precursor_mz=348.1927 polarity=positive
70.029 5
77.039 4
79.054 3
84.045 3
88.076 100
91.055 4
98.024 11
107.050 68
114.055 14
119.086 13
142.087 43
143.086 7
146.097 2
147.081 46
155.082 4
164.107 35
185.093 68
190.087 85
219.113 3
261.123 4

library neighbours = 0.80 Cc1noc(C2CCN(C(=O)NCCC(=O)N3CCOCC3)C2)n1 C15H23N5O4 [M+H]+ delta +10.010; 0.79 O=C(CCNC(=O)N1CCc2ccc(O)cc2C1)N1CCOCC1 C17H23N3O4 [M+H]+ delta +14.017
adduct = [M+H]+
neutral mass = 347.1845
candidate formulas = C15H26FN3O5 (-0.6 ppm), C11H22F5N7 (-0.8 ppm), C18H25N3O4 (+2.6 ppm); 35 CHNOPSFCl formulas within 10 ppm
formula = C18H25N3O4
diagnostic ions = 77.039 = phenyl
groups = amide, urea, benzene ring, morpholine
name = 2-methyl-N-[3-(morpholin-4-yl)-3-oxopropyl]-2,3,4,5-tetrahydro-1,4-benzoxazepine-4-carboxamide
smiles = CC1CN(C(=O)NCCC(=O)N2CCOCC2)Cc2ccccc2O1
instrument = Bruker timsTOF Pro 2
collision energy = 40 eV
ccs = 183.0
